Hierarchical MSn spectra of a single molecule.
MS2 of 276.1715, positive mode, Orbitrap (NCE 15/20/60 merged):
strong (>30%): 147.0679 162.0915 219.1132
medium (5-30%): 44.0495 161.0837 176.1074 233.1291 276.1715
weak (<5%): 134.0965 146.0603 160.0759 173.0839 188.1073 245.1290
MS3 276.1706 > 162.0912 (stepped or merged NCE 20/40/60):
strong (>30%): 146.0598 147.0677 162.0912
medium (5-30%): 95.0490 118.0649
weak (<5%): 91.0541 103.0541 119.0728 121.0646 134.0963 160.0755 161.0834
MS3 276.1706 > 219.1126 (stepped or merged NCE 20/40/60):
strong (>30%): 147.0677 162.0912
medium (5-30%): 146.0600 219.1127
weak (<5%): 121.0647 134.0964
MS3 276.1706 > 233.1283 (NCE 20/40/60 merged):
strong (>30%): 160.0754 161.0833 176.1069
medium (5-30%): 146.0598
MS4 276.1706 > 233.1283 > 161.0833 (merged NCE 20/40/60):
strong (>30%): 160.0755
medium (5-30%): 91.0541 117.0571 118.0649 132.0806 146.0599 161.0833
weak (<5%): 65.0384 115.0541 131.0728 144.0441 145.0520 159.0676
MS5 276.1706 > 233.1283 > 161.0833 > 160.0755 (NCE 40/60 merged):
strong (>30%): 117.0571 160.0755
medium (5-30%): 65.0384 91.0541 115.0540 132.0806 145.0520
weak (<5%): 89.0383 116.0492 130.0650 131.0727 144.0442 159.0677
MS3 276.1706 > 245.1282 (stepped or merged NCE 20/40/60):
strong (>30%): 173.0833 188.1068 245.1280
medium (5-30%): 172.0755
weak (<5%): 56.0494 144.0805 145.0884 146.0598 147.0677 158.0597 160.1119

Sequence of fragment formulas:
C15H22N3O2+ -(C5H10N2O)-> C10H12NO+
C15H22N3O2+ -(C3H7N)-> C12H15N2O2+
C15H22N3O2+ -(C2H5N)-> C13H17N2O2+ -(C3H6NO)-> C10H11NO+ -(H)-> C10H10NO+
C15H22N3O2+ -(CH5N)-> C14H17N2O2+
Q: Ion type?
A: [M+H]+
Q: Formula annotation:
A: C15H21N3O2
Q: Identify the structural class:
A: Indoles and derivatives / Pyrroloindoles
Q: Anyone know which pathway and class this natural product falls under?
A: Alkaloids / Tryptophan alkaloids
Q: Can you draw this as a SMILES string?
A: CNC(=O)Oc1ccc2c(c1)C1(C)CCN(C)C1N2C
Q: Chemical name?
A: physostigmine
Q: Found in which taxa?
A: Physostigma venenosum, Streptomyces griseofuscus and others
